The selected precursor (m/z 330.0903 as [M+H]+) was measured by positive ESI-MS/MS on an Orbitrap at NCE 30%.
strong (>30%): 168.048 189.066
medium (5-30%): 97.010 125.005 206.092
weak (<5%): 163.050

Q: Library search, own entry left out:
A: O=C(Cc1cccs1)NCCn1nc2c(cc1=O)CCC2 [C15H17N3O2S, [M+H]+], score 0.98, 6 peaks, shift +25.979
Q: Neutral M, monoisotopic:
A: 329.0834
Q: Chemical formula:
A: C16H15N3O3S
Q: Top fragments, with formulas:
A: 189.066 C10H9N2O2+; 168.048 C8H10NOS+; 125.005 C6H5OS+
Q: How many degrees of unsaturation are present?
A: 11
Q: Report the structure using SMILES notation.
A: O=C(Cc1cccs1)NCCn1nc(-c2ccco2)ccc1=O
